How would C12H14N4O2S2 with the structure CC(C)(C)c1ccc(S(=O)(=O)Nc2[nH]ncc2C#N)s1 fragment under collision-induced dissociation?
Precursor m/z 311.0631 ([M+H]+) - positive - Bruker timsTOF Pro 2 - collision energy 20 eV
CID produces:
{311.0634, 81} [C12H15N4O2S2+]
{256.9960, 91}
{255.0009, 999} [C8H7N4O2S2+]
{247.1008, 25}
{245.0857, 29}
{236.9906, 28} [C8H5N4OS2+]
{203.0199, 82} [C8H11O2S2+]
{191.0391, 111}
{189.0234, 88}
{161.0714, 67}
{146.9574, 92} [C4H3O2S2+]
{144.0449, 56}
{125.0426, 38} [C7H9S+]
CCS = 177.4
